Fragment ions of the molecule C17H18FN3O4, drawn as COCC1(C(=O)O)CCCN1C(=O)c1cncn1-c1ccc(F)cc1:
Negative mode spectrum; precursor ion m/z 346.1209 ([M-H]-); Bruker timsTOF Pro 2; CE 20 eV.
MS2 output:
strong (>30%): 187.032 [C10H4FN2O-] 188.039 270.105 [C15H13FN3O-]
medium (5-30%): 204.058 [C10H7FN3O-] 346.120 [C17H17FN3O4-]
weak (<5%): 147.057 161.051 [C9H6FN2-] 176.088 243.093 302.131 [C16H17FN3O2-]
Collision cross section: 188.9
